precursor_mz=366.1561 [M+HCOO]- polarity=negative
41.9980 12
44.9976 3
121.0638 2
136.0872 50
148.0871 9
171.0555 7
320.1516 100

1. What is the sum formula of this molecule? C18H19N5O
2. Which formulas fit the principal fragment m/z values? 171.0555 C10H7N2O-, 148.0871 C8H10N3-, 136.0872 C7H10N3-, 41.9980 CNO-
3. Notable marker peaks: 41.9980 = cyanate
4. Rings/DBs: 12
5. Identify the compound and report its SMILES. Cc1nc(C2CCN(C(=O)c3ccc4ncccc4c3)CC2)n[nH]1
6. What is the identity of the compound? 6-[4-(5-METHYL-4H-1,2,4-TRIAZOL-3-YL)PIPERIDINE-1-CARBONYL]QUINOLINE
7. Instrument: Orbitrap ID-X
8. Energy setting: merged NCE 15/20/60
